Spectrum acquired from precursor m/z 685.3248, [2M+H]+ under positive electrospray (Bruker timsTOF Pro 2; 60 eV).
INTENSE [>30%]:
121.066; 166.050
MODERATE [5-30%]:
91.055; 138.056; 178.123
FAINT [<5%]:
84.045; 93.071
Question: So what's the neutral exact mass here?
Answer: 342.1580
Question: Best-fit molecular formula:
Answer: C19H22N2O4
Question: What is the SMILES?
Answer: n1(CC(=O)N(Cc2ccccc2OC)C2CC2)c(C)cc(O)cc1=O
